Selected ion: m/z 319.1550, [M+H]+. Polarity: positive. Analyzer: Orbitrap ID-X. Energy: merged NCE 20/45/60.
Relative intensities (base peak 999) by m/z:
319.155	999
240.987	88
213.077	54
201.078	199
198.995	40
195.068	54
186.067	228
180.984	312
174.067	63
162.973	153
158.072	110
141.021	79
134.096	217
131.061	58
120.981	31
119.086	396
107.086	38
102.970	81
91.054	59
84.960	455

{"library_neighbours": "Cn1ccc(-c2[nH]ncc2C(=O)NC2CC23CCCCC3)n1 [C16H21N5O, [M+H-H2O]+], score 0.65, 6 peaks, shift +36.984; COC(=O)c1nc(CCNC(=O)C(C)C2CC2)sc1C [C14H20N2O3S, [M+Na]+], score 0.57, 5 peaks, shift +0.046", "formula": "C19H18N4O", "fragments": "186.067 C10H8N3O+, 134.096 C9H12N+, 119.086 C9H11+", "diagnostic_ions": "91.054 = benzyl/tropylium", "name": "N-[(3,4-DIMETHYLPHENYL)METHYL]-6-(PYRIMIDIN-5-YL)PYRIDINE-3-CARBOXAMIDE", "smiles": "Cc1ccc(CNC(=O)c2ccc(-c3cncnc3)nc2)cc1C"}
